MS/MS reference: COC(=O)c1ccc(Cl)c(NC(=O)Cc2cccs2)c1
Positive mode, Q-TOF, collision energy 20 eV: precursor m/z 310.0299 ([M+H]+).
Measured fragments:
LOW ABUNDANCE, ≤ 5 %	212.0104 [C9H7ClNO3+]
LESS ABUNDANT, 5–30 %	97.0110 [C5H5S+] 99.0265 [C5H7S+] 186.0321 [C8H9ClNO2+] 242.0277 [C13H8NO2S+] 310.0293 [C14H13ClNO3S+]
ABUNDANT, > 30 %	278.0046 [C13H9ClNO2S+]
CCS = 169.3
